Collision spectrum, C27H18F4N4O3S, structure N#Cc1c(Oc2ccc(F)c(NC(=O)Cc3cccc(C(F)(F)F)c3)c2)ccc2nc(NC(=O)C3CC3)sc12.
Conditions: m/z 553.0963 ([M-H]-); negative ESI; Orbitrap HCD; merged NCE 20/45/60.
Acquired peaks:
s (30-100%): m/z 553.0937 [C27H17F4N4O3S-]
m (5-30%): m/z 57.9753	159.0424 [C8H6F3-]	188.9997	215.9866	257.0255	325.0187	393.0445
